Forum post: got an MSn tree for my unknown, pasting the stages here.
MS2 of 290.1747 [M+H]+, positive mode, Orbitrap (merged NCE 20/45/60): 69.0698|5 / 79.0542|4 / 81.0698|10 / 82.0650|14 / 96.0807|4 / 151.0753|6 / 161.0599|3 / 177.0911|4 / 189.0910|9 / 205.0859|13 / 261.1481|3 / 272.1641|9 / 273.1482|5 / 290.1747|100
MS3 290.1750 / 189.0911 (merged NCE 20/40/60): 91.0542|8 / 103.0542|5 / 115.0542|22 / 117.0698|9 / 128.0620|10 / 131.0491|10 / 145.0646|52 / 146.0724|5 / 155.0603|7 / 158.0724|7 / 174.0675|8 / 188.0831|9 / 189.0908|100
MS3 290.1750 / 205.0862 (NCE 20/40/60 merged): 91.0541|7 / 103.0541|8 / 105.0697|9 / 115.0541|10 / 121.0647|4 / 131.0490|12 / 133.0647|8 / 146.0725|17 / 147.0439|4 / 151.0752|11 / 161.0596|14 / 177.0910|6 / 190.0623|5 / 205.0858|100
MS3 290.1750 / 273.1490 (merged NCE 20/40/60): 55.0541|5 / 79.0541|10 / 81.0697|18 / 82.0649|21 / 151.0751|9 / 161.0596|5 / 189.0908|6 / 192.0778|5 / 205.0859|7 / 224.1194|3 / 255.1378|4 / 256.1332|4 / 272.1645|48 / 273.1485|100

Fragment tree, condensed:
C17H24NO3+, minus C5H11NO gives C12H13O2+
C17H24NO3+, minus C5H11N gives C12H13O3+
C17H24NO3+, minus H3N gives C17H21O3+
FORMULA: C17H23NO3
CLASS: Benzenoids > Indanes > Indanones
SMILES: COc1cc2c(cc1OC)C(=O)C(CC1CCNCC1)C2
